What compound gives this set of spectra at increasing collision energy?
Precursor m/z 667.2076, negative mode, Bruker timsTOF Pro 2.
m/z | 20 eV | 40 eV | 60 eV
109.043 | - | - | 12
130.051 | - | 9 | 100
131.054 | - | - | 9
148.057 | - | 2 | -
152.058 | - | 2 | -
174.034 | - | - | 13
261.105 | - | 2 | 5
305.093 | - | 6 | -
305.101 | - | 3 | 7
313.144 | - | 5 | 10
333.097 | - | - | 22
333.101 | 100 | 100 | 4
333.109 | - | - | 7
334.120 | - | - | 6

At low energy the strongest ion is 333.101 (C15H14FN4O4-), but at high energy 130.051 (C5H8NO3-) outgrows it.
Q: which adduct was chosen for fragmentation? [2M-H]-
Interpreted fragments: 333.101 C15H14FN4O4-; 130.051 C5H8NO3-
So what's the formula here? C15H15FN4O4
Structure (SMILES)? c1ccc(Cn2cc(C(=O)N3CCOC(C(=O)O)C3)nn2)cc1F
